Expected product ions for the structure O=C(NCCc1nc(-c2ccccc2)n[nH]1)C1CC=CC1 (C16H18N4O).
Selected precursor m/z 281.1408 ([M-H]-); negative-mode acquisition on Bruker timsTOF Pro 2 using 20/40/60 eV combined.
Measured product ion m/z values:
115.0434; 17 | 130.0669; 3 | 157.0653; 8 | 158.0727; 86 | 170.0726; 4 | 187.0993; 78 | 281.1417; 100
